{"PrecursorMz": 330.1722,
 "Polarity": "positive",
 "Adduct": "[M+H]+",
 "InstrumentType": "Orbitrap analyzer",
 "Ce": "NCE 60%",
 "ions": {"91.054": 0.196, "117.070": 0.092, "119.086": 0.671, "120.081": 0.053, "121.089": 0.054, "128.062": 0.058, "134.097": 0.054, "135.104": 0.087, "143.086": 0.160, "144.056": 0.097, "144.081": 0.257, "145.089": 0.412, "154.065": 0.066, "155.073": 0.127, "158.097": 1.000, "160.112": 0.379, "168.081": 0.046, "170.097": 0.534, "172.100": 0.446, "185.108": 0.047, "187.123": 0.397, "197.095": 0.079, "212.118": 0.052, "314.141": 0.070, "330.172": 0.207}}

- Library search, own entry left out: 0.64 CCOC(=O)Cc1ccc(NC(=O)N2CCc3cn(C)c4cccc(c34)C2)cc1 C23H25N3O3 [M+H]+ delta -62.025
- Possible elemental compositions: C10H28N5O3PS (-0.4 ppm), C20H19N5 (+2.7 ppm), C14H29F2NOS2 (-2.9 ppm), C19H24ClN3 (-2.9 ppm), C16H24FNO5 (+3.3 ppm); 18 CHNOPSFCl formulas within 5 ppm
- Anyone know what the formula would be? C20H19N5
- Can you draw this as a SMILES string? Cc1cc(C)c(Nc2ccnc(Nc3ccc(C#N)cc3)n2)c(C)c1
- Which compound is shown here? Dapivirine
